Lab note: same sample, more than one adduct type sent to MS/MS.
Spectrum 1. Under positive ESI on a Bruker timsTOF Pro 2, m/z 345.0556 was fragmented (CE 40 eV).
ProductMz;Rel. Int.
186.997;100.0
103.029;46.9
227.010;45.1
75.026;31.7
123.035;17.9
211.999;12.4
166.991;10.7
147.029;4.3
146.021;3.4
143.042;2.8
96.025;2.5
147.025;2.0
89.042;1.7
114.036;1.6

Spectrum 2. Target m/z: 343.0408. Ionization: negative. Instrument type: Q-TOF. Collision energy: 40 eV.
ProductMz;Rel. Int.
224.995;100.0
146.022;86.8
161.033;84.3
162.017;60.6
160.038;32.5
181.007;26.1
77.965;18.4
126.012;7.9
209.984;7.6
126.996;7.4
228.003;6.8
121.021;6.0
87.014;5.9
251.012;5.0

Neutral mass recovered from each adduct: 344.0483 from 345.0556 as [M+H]+, 344.0481 from 343.0408 as [M-H]-.
{"formula": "C11H15F3N2O3S2", "fragments": "from the [M-H]- precursor, 224.995 C6H4F3N2O2S-; 209.984 C6H3F3NO2S-; 181.007 C7H5N2O2S-; 146.022 C6H3F3N-; 77.965 NO2S-", "smiles": "O=S(=O)(NC(C)C(CO)SC)c1cccnc1C(F)(F)F"}
